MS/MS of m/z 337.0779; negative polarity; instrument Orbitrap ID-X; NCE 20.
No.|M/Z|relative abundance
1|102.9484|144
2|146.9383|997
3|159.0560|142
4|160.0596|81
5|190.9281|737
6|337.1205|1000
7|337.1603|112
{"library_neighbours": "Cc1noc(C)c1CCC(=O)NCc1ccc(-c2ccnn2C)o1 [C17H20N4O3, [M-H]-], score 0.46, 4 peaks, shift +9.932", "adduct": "[M+Cl]-", "formula": "C16H18N2O2S"}
